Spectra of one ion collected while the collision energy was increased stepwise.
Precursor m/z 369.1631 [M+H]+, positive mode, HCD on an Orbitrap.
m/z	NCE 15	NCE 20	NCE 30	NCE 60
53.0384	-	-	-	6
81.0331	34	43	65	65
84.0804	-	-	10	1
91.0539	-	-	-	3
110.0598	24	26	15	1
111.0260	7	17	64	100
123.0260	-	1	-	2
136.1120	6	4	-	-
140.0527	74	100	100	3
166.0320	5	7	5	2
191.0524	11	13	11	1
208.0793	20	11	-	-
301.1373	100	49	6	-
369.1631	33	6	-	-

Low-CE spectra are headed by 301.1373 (C17H21N2OS+); high-CE spectra are headed by 111.0260 (C6H7S+).
fragments: 301.1373 C17H21N2OS+; 208.0793 C11H14NOS+; 191.0524 C11H11OS+; 140.0527 C7H10NS+; 111.0260 C6H7S+; 110.0598 C6H8NO+; 81.0331 C5H5O+
formula: C21H24N2O2S
smiles: O=C(NCCCc1ccccc1)N(CCc1cccs1)Cc1ccco1
